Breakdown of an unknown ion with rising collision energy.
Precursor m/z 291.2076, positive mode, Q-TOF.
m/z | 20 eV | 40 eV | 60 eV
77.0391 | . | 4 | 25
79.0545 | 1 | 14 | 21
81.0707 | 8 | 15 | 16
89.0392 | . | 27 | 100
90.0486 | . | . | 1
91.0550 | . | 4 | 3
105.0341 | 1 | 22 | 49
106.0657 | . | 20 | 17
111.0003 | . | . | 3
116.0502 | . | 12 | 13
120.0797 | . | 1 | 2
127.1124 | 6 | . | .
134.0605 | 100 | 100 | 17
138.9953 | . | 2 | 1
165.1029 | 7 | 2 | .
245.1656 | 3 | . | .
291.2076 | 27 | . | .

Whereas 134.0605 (C8H8NO+) is the most intense fragment under gentle conditions, 89.0392 (C7H5+) prevails under harsh ones.
Question: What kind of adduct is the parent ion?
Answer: [M+H]+
Question: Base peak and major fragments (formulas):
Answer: 134.0605 C8H8NO+, 116.0502 C8H6N+, 106.0657 C7H8N+, 105.0341 C7H5O+, 89.0392 C7H5+, 81.0707 C6H9+, 79.0545 C6H7+, 77.0391 C6H5+
Question: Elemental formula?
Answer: C17H26N2O2
Question: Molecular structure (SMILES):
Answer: CCOC1CC(N(C)C(=O)c2ccc(CN)cc2)C1(C)C
